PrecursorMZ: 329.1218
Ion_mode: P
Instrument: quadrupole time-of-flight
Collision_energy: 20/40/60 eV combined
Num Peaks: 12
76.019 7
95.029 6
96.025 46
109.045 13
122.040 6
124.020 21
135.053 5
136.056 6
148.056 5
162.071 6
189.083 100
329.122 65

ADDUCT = [M+H]+
FORMULA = C17H14F2N4O
SMILES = O=C(NCCc1ccn(-c2ccc(F)cc2)n1)c1cncc(F)c1
